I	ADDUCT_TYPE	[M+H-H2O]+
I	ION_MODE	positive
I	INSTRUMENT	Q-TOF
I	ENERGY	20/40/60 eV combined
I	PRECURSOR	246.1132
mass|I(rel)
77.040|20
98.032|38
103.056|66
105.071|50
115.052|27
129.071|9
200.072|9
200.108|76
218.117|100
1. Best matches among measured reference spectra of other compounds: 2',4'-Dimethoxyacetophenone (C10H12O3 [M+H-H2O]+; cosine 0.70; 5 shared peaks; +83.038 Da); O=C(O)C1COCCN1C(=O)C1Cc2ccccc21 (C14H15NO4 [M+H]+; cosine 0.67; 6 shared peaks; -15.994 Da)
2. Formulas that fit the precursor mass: C15H13N5 (-2.3 ppm), C14H17NO4 (+2.8 ppm), C12H19F2NOS (+3.6 ppm), C15H18FNS (+7.9 ppm); 15 CHNOPSFCl formulas within 10 ppm
3. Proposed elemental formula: C14H17NO4
4. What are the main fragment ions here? 218.117 C13H16NO2+, 200.108 C13H14NO+, 105.071 C8H9+, 103.056 C8H7+, 77.040 C6H5+
5. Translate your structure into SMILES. O=C(O)c1cccc(CCNC(=O)C2CCCO2)c1
